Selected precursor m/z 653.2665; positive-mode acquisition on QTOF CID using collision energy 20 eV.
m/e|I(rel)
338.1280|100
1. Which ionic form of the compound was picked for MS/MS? [2M+Na]+
2. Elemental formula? C17H18FN3O2
